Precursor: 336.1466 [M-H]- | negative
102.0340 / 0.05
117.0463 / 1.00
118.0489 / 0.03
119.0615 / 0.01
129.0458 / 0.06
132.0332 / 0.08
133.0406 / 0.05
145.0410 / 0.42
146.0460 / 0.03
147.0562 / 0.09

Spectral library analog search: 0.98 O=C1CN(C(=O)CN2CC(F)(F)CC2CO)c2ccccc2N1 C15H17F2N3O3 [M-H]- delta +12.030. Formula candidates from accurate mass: C18H19N5O2 (0.0 ppm), C13H22F3N5S (-2.7 ppm), C10H20FN7O5 (+8.5 ppm), C8H22F3N7O2S (+9.2 ppm); 35 CHNOPSFCl formulas within 10 ppm. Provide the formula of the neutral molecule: C18H19N5O2. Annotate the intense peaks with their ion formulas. 147.0562 C8H7N2O-; 145.0410 C8H5N2O-; 133.0406 C7H5N2O-; 129.0458 C8H5N2-; 117.0463 C7H5N2-. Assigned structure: CC(C(=O)N1CC(=O)Nc2ccccc21)N1CCc2cncnc2C1. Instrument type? Bruker timsTOF Pro 2. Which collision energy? 60 eV. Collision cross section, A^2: 178.3.
